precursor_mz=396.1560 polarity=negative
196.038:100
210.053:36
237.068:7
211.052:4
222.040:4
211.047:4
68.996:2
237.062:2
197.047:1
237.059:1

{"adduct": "[M+HCOO]-", "neutral_mass": "351.1558", "candidate_formulas": "C14H22N7O2P (+1.5 ppm), C20H24ClF2N (+3.6 ppm), C17H22FN3O4 (-4.7 ppm), C18H20F3N3O (+5.6 ppm); 53 CHNOPSFCl formulas within 10 ppm", "formula": "C18H20F3N3O", "fragments": "211.047 C10H6F3N2-, 210.053 C11H7F3N-, 196.038 C10H5F3N-", "rdbe": "9", "groups": "amide; benzene ring; pyridine; pyrrolidine; trifluoromethyl", "smiles": "CCCNC(=O)C1CCCN1c1cc(C(F)(F)F)nc2ccccc12", "instrument": "Bruker timsTOF Pro 2", "collision_energy": "60 eV", "ccs": "188.3"}
